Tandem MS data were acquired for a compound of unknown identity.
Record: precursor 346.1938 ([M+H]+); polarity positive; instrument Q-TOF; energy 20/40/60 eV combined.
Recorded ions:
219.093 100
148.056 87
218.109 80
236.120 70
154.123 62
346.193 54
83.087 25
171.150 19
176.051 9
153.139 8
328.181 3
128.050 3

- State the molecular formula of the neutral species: C19H24FN3O2
- Annotation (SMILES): O=C(Cc1c[nH]c2cc(F)ccc12)NCCNC(=O)C1CCCCC1
